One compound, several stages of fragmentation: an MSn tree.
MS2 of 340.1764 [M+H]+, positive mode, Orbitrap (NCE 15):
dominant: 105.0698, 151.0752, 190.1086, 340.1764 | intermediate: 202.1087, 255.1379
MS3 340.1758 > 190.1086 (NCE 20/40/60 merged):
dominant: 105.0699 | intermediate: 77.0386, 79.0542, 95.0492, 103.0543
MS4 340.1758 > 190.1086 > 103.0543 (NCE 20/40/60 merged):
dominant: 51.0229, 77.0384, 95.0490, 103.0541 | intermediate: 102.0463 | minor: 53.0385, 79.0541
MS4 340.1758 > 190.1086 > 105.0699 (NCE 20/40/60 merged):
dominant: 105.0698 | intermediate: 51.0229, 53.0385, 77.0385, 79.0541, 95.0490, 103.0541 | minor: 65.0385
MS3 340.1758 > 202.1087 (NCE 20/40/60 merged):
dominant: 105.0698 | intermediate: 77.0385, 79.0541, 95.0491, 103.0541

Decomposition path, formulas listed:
C18H22N5O2+ -(C9H10O2)-> C9H12N5+ -(CH5N5)-> C8H7+
C18H22N5O2+ -(C9H10O2)-> C9H12N5+ -(CH3N5)-> C8H9+
C18H22N5O2+ -(C8H10O2)-> C10H12N5+
formula	C18H21N5O2
smiles	CCOc1cccc(CNc2nn[nH]n2)c1OCc1ccc(C)cc1
name	N-{3-ethoxy-2-[(4-methylbenzyl)oxy]benzyl}-2H-tetrazol-5-amine
